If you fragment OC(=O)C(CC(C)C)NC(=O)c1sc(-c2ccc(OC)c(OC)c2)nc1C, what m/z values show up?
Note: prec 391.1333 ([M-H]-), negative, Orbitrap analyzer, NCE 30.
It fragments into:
mass/charge = 41.9979, 70.9953, 156.0653, 196.0422, 234.0576, 278.0471, 289.1122, 304.1357
abundance = 2, 100, 7, 2, 47, 2, 3, 4
annotation = CNO-, -, -, -, -, -, -, -
